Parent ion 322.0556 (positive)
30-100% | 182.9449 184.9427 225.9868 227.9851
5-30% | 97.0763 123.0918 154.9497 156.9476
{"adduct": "[M+H]+", "formula": "C14H16BrN3O", "fragments": "225.9868 C9H9BrNO+; 182.9449 C7H4BrO+; 154.9497 C6H4Br+", "smiles": "Cc1cc(C)n(CCNC(=O)c2cccc(Br)c2)n1", "name": "3-bromo-N-[2-(3,5-dimethyl-1H-pyrazol-1-yl)ethyl]benzamide", "instrument": "Bruker timsTOF Pro 2", "collision_energy": "40 eV", "ccs": "168.4"}
